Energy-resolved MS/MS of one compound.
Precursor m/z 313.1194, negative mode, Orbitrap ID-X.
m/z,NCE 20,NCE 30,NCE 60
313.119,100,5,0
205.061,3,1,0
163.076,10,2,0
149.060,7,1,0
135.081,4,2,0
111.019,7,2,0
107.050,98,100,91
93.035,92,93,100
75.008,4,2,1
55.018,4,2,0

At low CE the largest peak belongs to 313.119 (C17H17N2O4-); by high CE, 93.035 (C6H5O-) is largest.
1. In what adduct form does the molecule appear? [M-H]-
2. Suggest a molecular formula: C17H18N2O4
3. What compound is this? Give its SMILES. Cc1ccc(OCC(=O)NNC(=O)COc2ccccc2)cc1
